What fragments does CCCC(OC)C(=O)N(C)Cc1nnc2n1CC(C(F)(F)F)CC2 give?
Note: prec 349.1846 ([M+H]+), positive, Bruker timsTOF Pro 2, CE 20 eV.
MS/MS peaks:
#,peak_mz,abundance,Ion
1,349.185,71,C15H24F3N4O2+
2,289.164,13,C13H20F3N4+
3,235.117,100,C9H14F3N4+
4,192.075,11,C7H9F3N3+
5,154.999,3,
6,87.081,2,C5H11O+
